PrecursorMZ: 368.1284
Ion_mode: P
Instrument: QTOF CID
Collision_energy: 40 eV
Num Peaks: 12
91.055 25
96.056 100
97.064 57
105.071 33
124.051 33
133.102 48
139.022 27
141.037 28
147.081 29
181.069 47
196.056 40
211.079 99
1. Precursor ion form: [M+H]+
2. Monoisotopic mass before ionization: 367.1202
3. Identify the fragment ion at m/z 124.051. C5H6N3O+
4. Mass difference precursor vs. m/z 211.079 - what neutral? C5H7N3O3
5. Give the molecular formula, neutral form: C16H21N3O5S
6. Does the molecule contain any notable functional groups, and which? carboxylic acid; methoxy; aniline nitrogen; sulfonamide; benzene ring; pyrazole
7. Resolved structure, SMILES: COc1ccc(C(C)(C)C)cc1S(=O)(=O)Nc1cnn(C)c1C(=O)O
